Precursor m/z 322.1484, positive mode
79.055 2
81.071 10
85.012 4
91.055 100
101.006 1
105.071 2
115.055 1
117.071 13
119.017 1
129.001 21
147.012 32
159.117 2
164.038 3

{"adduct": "[M+H]+", "formula": "C17H23NO3S", "smiles": "O=C(NC1CCC(c2ccccc2)CC1)C1CCS(=O)(=O)C1", "instrument": "Bruker timsTOF Pro 2", "collision_energy": "40 eV", "ccs": "182.9"}
